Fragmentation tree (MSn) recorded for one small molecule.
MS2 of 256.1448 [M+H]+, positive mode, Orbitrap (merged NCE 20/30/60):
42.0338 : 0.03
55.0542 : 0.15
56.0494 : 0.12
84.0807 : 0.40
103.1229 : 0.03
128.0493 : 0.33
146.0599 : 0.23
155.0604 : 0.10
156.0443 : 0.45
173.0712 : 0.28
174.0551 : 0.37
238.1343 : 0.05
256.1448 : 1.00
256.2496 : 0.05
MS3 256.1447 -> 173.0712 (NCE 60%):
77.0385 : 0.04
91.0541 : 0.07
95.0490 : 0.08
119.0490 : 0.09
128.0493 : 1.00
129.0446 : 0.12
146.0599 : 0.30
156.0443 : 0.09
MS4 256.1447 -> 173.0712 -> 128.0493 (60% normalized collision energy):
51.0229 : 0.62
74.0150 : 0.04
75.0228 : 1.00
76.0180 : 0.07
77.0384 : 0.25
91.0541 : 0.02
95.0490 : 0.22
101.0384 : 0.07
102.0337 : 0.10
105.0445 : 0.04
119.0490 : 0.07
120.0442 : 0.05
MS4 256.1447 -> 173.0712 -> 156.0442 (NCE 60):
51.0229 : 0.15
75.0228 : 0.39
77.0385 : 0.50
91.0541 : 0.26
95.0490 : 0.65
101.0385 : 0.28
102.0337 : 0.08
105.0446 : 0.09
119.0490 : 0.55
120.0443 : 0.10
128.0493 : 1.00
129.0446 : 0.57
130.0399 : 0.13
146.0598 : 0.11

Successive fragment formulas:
C15H18N3O+ -(C5H9N)-> C10H9N2O+ -(CH3NO)-> C9H6N+
C15H18N3O+ -(C5H9N)-> C10H9N2O+ -(H3N)-> C10H6NO+
Provide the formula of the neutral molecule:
C15H17N3O
Give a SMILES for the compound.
O=C(NC1CCNCC1)c1cccc2cccnc12
